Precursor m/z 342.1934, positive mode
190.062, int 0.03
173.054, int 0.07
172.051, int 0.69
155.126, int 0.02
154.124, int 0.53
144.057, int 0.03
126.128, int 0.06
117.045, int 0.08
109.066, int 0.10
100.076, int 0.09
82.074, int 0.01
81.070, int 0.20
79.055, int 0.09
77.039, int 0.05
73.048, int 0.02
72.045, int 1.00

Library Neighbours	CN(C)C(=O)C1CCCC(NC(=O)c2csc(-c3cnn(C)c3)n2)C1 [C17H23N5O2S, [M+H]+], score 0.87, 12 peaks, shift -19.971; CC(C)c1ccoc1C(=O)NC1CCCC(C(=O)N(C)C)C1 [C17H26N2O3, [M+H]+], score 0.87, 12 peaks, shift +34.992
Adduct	[M+H]+
Candidate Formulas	C16H28N3O3P (-2.1 ppm), C18H23N5O2 (+2.8 ppm), C10H27N7O4S (+4.7 ppm), C15H24F5N3 (-8.5 ppm); 32 CHNOPSFCl formulas within 10 ppm
Formula	C18H23N5O2
Precursor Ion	C18H24N5O2+
Diagnostic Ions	77.039 = phenyl
Name	N-[3-(dimethylcarbamoyl)cyclohexyl]-1-phenyl-1H-1,2,4-triazole-3-carboxamide
Smiles	C1(NC(=O)c2ncn(-c3ccccc3)n2)CCCC(C(=O)N(C)C)C1
Instrument	Bruker timsTOF Pro 2
Collision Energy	60 eV
Ccs	186.8
